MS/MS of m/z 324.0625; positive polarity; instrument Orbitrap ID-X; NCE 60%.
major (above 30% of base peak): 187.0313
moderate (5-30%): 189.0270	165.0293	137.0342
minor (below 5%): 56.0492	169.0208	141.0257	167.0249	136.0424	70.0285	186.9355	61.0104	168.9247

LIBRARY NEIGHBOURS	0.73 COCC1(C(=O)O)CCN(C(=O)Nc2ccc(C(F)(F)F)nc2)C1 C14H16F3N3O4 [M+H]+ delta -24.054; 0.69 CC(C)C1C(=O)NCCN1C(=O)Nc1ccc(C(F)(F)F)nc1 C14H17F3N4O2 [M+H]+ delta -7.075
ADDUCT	[M+H]+
CANDIDATE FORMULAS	C11H12F3N3O3S (+0.2 ppm), C8H13F4N3O4S (-3.3 ppm), C10H11F2N3O7 (-4.0 ppm); 37 CHNOPSFCl formulas within 5 ppm
FORMULA	C11H12F3N3O3S
FRAGMENTS	189.0270 C7H4F3N2O+; 169.0208 C7H3F2N2O+; 141.0257 C6H3F2N2+; 56.0492 C3H6N+
SMILES	O=C(Nc1ccc(C(F)(F)F)nc1)N1CCS(=O)(=O)CC1
